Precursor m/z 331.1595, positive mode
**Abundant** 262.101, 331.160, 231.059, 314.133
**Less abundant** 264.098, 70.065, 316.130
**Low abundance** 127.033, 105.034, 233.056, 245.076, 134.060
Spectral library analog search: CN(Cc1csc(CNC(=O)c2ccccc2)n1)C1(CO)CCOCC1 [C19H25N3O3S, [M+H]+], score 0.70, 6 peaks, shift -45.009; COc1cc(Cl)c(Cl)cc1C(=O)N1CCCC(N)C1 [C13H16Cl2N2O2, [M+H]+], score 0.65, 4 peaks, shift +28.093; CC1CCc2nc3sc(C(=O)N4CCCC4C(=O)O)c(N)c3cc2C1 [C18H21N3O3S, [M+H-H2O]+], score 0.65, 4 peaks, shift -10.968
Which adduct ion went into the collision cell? [M+H]+
Possible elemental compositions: C17H22N4OS (+2.4 ppm), C12H28FN2O3PS (-6.1 ppm), C10H23FN4O7 (-8.6 ppm); 46 CHNOPSFCl formulas within 10 ppm
Give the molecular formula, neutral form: C17H22N4OS
Annotate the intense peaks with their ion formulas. 314.133 C17H20N3OS+, 262.101 C13H16N3OS+, 231.059 C12H11N2OS+, 127.033 C5H7N2S+, 105.034 C7H5O+, 70.065 C4H8N+
Losses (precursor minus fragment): H3N (ammonia) to 314.133
Substructure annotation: amide; primary amine; tertiary amine; benzene ring; thiazole
Can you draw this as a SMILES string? C1C(N)CC1N(C)Cc1csc(CNC(=O)c2ccccc2)n1
Molecule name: N-[(4-{[(3-aminocyclobutyl)(methyl)amino]methyl}-1,3-thiazol-2-yl)methyl]benzamide
Instrument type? Bruker timsTOF Pro 2
Which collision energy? 20 eV
CCS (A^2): 176.6
